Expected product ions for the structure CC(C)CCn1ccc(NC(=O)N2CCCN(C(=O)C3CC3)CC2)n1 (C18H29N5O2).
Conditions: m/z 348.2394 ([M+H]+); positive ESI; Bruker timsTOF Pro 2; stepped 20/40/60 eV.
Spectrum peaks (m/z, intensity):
High, above 30% of base peak at m/z 169.134 [C9H17N2O+], 180.114 [C9H14N3O+].
Mid, 5-30% at m/z 101.108 [C5H13N2+], 110.035 [C4H4N3O+], 126.092 [C7H12NO+], 127.087 [C6H11N2O+], 348.240 [C18H30N5O2+].
Low, below 5% at m/z 69.034 [C4H5O+].
CCS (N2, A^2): 184.1
